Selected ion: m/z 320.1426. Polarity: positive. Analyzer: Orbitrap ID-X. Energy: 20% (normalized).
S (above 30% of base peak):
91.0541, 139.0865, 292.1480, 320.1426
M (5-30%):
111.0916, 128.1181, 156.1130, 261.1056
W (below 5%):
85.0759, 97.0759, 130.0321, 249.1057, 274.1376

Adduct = [M+H]+
Neutral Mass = 319.1354
Precursor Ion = C16H22N3O2S+
Fragments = 292.1480 C15H22N3OS+, 139.0865 C7H11N2O+, 128.1181 C6H14N3+, 111.0916 C6H11N2+, 91.0541 C7H7+
Neutral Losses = CO (carbon monoxide) to 292.1480
Diagnostic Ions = 91.0541 = benzyl/tropylium
Formula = C16H21N3O2S
Rdbe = 8
Groups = amide, lactam, tertiary amine, thioether, benzene ring, piperazine
Smiles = O=C1CN(C2CN(C(=O)CSCc3ccccc3)C2)CCN1
